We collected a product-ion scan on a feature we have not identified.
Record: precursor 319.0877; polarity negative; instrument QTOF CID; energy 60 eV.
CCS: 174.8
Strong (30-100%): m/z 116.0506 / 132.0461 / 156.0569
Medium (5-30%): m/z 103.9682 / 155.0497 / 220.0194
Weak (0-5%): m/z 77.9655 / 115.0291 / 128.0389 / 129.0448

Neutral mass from [M-H]-: 319.0877 + 1.0073 = 320.0950 Da.
A 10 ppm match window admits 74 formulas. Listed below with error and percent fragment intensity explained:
C14H16N4O3S +2.1 ppm, 100%
C12H21N2O4PS -3.1 ppm, 100%
C13H21ClN2O3S -3.6 ppm, 98%
Tie-break: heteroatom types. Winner C14H16N4O3S (+2.1 ppm, RDBE 9); runner-up C12H21N2O4PS needs more element kinds.
Product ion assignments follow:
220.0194 C9H6N3O2S-, loss of C5H9NO
116.0506 C8H6N-, loss of C6H9N3O3S
For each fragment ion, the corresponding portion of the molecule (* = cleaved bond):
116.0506 *c1cccc(C)c1C#N
Identified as Cc1cccc(S(=O)(=O)Nc2nnc(CC(C)C)o2)c1C#N (molecular formula C14H16N4O3S).
